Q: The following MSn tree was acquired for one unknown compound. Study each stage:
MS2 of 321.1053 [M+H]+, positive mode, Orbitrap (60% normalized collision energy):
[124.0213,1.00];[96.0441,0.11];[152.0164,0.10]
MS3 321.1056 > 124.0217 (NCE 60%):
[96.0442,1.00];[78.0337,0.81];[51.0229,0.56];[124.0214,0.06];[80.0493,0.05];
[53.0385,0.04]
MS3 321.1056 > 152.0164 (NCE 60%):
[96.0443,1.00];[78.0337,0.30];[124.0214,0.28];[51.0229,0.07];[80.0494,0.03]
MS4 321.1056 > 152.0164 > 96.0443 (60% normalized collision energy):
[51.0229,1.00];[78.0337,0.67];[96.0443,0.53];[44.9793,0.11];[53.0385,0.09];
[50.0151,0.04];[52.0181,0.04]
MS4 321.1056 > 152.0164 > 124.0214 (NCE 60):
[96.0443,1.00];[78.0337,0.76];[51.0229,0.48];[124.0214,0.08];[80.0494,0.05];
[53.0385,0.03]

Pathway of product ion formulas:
C19H17N2OS+ -(C13H11NO)-> C6H6NS+
C19H17N2OS+ -(C12H11N)-> C7H6NOS+ -(C2S)-> C5H6NO+
C19H17N2OS+ -(C12H11N)-> C7H6NOS+ -(CO)-> C6H6NS+
{"formula": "C19H16N2OS", "smiles": "O=C(CSc1ccccn1)N(c1ccccc1)c1ccccc1"}
